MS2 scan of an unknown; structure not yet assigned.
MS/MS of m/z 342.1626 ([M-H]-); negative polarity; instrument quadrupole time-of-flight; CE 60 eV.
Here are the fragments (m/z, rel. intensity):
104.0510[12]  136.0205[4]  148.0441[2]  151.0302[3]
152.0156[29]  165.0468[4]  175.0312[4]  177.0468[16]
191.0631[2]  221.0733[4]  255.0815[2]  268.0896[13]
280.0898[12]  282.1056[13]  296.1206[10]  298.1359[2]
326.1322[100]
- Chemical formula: C19H22FN3O2
- Name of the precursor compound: 4-(dimethylamino)-N-[3-fluoro-5-(morpholin-4-yl)phenyl]benzamide
- Identify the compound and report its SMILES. c1cc(N(C)C)ccc1C(=O)Nc1cc(F)cc(N2CCOCC2)c1
